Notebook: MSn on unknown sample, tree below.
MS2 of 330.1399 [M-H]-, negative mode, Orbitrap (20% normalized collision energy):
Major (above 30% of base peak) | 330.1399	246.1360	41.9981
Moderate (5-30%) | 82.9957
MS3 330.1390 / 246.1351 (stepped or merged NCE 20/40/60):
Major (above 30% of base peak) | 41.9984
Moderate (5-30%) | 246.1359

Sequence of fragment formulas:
C16H20N5OS-, minus C4H4S gives C12H16N5O-
Determine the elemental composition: C16H21N5OS
Proposed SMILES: n1c(NCCNC(=O)c2cccs2)cc(N2CCCC2)nc1C
